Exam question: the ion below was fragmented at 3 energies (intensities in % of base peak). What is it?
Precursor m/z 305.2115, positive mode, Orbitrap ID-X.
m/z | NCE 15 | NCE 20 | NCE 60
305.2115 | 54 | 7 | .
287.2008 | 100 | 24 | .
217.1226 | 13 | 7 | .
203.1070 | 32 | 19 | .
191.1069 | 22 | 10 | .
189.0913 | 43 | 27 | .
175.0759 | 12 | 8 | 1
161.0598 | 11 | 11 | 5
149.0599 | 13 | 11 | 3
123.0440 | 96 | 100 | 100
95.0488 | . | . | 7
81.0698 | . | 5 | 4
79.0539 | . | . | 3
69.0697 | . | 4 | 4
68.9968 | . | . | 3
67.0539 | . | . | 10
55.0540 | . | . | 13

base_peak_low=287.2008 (C19H27O2+); base_peak_high=123.0440 (C7H7O2+)
Adduct	[M+H-H2O]+
Fragments	287.2008 C19H27O2+, 217.1226 C14H17O2+, 203.1070 C13H15O2+, 191.1069 C12H15O2+, 189.0913 C12H13O2+, 175.0759 C11H11O2+, 161.0598 C10H9O2+, 149.0599 C9H9O2+
Formula	C19H30O4
Class	Fatty alcohols
Smiles	CC(O)CCCCCCCCCC(=O)Cc1cc(O)cc(O)c1
